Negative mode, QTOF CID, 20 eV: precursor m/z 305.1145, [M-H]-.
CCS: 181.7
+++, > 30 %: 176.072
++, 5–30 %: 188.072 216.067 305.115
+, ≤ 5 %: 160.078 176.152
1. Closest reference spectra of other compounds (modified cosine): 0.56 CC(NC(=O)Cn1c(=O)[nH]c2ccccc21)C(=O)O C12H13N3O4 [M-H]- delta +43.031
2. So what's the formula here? C15H18N2O5
3. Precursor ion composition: C15H17N2O5-
4. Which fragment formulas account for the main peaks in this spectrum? 216.067 C12H10NO3-, 188.072 C11H10NO2-, 176.072 C10H10NO2-
5. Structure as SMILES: CN(CC(=O)O)C(=O)COc1ccc(N2CCCC2=O)cc1
